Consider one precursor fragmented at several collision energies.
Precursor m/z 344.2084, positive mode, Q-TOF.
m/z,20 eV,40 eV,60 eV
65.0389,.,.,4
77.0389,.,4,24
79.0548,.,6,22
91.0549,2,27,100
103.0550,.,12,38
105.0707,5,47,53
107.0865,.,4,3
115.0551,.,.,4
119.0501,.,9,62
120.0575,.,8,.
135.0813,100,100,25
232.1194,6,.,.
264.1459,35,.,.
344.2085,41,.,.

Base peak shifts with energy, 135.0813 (C9H11O+) first, then 91.0549 (C7H7+) at the top of the ramp.
adduct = [M+H]+
formula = C18H25N5O2
smiles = COCc1ccc(Cn2nnnc2N2CCOC3(CCCC3)C2)cc1
